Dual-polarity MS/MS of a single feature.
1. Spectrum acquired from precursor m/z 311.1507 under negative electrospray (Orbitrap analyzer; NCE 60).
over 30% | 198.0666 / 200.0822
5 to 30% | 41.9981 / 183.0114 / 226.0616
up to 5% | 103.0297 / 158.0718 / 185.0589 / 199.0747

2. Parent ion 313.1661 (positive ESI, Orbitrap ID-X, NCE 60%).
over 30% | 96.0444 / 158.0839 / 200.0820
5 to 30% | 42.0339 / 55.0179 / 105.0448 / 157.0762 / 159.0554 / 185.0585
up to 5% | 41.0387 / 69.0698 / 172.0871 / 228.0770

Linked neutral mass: 312.1580 from 311.1507 as [M-H]-, 312.1588 from 313.1661 as [M+H]+
Which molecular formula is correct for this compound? C17H20N4O2
Which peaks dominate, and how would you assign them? from the [M-H]- precursor, 226.0616 C12H8N3O2-; 200.0822 C11H10N3O-; 198.0666 C11H8N3O-; 158.0718 C9H8N3-; 41.9981 CNO-
Structure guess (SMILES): Cc1nc(-c2cccnc2)[nH]c(=O)c1CC(=O)NC(C)C1CC1
